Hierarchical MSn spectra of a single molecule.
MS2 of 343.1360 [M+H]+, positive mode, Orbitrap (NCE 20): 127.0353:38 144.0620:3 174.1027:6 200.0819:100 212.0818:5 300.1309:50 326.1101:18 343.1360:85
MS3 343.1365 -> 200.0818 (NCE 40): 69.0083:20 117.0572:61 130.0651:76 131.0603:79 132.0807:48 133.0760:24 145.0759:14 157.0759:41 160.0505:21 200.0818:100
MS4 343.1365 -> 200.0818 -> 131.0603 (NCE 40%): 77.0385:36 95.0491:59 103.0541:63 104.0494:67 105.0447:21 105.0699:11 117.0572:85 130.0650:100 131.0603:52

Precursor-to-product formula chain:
C18H17F2N4O+ -(C7H7F2N)-> C11H10N3O+
{"formula": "C18H16F2N4O", "smiles": "Cc1cc(NC(=O)NCc2ccc(F)c(F)c2)nn1-c1ccccc1"}
